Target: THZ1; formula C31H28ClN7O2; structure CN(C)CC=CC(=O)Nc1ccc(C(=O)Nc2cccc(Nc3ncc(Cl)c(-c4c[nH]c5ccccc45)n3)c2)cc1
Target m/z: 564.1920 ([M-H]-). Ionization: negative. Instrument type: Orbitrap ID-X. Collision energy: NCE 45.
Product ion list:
strong (>30%): 251.093 453.122 [C25H18ClN6O-]
weak (<5%): 175.074 360.064
